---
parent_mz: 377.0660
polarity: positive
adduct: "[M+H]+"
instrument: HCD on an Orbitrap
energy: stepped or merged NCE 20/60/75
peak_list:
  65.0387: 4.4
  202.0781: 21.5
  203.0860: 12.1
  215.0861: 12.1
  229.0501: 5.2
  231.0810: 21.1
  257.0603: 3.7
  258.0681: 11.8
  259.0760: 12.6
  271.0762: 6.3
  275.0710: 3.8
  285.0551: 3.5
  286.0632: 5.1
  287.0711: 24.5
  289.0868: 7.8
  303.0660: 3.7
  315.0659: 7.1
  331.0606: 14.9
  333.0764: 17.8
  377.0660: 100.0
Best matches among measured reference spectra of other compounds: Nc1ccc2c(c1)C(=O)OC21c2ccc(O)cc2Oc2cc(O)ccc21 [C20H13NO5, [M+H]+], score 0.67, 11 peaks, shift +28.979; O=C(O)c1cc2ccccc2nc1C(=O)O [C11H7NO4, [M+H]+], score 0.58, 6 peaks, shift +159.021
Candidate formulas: C21H12O7 (+1.1 ppm), C22H16O2S2 (-1.2 ppm), C11H21O10PS (-1.5 ppm), C20H10F2N4S (-1.9 ppm); 87 CHNOPSFCl formulas within 5 ppm
Assigned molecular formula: C21H12O7
Proposed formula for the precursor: C21H13O7+
Losses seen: CO2 (carbon dioxide) to 333.0764; CH2O2 (formic acid (or H2O + CO)) to 331.0606
Chemical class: Organoheterocyclic compounds > Benzopyrans > 1-benzopyrans
Library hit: 5-Carboxyfluorescein
Which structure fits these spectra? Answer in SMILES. O=C(O)c1ccc2c(c1)C(=O)OC21c2ccc(O)cc2Oc2cc(O)ccc21
